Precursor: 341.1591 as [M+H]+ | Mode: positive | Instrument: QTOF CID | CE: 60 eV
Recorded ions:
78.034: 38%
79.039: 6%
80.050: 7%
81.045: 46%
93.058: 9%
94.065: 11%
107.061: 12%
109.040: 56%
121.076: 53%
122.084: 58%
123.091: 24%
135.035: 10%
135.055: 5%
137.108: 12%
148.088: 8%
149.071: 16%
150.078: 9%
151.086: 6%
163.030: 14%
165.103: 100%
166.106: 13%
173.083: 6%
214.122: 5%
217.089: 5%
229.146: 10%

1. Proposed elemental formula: C16H19F3N4O
2. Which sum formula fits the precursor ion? C16H20F3N4O+
3. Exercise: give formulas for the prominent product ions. 165.103 C9H13N2O+, 149.071 C8H9N2O+, 123.091 C7H11N2+, 122.084 C7H10N2+, 121.076 C7H9N2+, 109.040 C5H5N2O+, 81.045 C4H5N2+, 78.034 C5H4N+
4. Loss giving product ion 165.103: C7H7F3N2
5. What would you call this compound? 3-tert-butyl-1-methyl-N-(pyridin-2-yl)-N-(2,2,2-trifluoroethyl)-1H-pyrazole-5-carboxamide
6. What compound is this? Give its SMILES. Cn1nc(C(C)(C)C)cc1C(=O)N(CC(F)(F)F)c1ccccn1
